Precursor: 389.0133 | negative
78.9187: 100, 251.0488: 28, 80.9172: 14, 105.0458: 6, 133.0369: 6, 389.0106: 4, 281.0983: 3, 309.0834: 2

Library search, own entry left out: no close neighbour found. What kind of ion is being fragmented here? [M-H]-. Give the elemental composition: C17H15BrN2O4. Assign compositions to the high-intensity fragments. 78.9187 Br-. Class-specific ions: 78.9187 = bromide. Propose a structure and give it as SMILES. c1cccc(OCC)c1C(=O)Nc1cc2c(cc1Br)NC(=O)CO2. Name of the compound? N-(6-bromo-3-oxo-3,4-dihydro-2H-1,4-benzoxazin-7-yl)-2-ethoxybenzamide. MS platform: Bruker timsTOF Pro 2. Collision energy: 40 eV. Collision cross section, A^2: 185.3.
